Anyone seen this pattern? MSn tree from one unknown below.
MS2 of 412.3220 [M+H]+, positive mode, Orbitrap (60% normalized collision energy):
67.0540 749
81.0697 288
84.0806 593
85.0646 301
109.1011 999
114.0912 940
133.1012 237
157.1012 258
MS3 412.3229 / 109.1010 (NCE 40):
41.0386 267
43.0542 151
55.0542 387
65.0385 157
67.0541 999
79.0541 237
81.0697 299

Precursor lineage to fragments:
C27H42NO2+, minus C19H29NO2 gives C8H13+
Question: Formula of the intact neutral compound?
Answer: C27H41NO2
Question: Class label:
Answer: Lipids and lipid-like molecules / Steroids and steroid derivatives
Question: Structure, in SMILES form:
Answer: CC1=C2CC3C(CC=C4CC(O)CCC43C)C2CCC12OC1CC(C)CNC1C2C
Question: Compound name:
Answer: Cyclopamine
Question: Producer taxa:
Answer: Veratrum dahuricum, Veratrum californicum, Veratrum grandiflorum
